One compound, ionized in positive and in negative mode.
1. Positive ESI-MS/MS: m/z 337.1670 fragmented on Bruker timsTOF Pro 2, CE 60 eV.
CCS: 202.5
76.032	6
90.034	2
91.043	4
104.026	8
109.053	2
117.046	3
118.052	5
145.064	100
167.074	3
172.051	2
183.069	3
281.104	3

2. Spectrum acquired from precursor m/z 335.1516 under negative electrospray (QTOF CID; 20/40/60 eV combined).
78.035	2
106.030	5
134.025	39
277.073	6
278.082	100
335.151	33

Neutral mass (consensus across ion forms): 336.1597 from 337.1670 as [M+H]+, 336.1589 from 335.1516 as [M-H]-
Formula: C19H20N4O2
Fragments: from the [M+H]+ precursor, 281.104 C15H13N4O2+, 145.064 C10H9O+, 91.043 C6H5N+, 76.032 C6H4+
Smiles: CCC(C)Oc1ccc(NC(=O)c2ccc(-n3cnnc3)cc2)cc1
